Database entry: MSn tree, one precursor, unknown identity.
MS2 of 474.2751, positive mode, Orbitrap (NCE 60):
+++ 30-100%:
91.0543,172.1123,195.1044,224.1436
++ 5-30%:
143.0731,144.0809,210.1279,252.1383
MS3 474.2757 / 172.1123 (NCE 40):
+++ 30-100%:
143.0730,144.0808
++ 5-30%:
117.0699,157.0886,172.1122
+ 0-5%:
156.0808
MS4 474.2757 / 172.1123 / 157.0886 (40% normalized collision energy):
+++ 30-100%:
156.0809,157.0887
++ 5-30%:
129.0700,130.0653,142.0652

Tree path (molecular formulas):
C29H36N3O3+, minus C17H22N2O3 gives C12H14N+, minus CH3 gives C11H11N+
1. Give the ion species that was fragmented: [M+H]+
2. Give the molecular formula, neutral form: C29H35N3O3
3. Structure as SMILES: CCc1cccc2c3c([nH]c12)C(CC)(CC(=O)NCC1CC(=O)N(Cc2ccccc2)C1)OCC3
